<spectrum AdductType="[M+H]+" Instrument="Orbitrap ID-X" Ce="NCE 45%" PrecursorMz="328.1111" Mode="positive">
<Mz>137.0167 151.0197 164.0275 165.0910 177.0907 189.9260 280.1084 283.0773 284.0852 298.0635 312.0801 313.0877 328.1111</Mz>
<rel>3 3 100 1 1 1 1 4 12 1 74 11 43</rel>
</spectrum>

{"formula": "C17H17N3O2S", "groups": "methoxy; benzene ring; pyridine; thiazole", "smiles": "c12ccncc1nc(N1CCc3cc(OC)c(OC)cc3C1)s2", "name": "6,7-dimethoxy-2-{[1,3]thiazolo[4,5-c]pyridin-2-yl}-1,2,3,4-tetrahydroisoquinoline"}
